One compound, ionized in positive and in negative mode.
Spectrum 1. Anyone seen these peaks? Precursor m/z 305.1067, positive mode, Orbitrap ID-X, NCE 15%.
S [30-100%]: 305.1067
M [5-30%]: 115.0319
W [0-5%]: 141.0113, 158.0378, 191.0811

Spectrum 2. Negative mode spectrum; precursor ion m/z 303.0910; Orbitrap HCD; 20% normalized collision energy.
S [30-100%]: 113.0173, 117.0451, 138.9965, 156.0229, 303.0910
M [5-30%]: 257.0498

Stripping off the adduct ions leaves 304.0994 from 305.1067 as [M+H]+; 304.0983 from 303.0910 as [M-H]-.
{"formula": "C14H16N4O2S", "fragments": "from the [M+H]+ precursor, 115.0319 C4H7N2S+", "smiles": "CCOc1ccccc1C=NNC(=O)c1sc(N)nc1C"}
